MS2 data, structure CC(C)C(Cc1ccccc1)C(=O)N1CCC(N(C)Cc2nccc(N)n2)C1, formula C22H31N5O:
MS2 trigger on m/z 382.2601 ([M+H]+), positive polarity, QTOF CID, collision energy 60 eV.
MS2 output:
ion 163.0980: 2 | ion 139.0981: 12 | ion 138.0921: 17 | ion 137.0829: 5 | ion 123.0672: 4 | ion 122.0717: 3 | ion 110.0717: 6 | ion 105.0703: 26 | ion 96.0562: 19 | ion 91.0548: 100 | ion 79.0546: 2
